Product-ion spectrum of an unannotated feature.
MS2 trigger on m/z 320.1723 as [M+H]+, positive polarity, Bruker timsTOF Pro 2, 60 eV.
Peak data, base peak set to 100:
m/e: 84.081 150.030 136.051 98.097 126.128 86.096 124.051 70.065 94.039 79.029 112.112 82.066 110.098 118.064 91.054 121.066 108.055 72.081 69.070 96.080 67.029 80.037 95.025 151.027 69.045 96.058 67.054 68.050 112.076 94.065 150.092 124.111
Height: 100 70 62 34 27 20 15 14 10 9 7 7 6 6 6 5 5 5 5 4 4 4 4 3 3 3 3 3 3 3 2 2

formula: C15H21N5O3
smiles: C(CC)N1CCCC(c2nc(-c3cn(C)c(=O)[nH]c3=O)no2)C1
name: 1-methyl-5-[5-(1-propylpiperidin-3-yl)-1,2,4-oxadiazol-3-yl]-1,2,3,4-tetrahydropyrimidine-2,4-dione
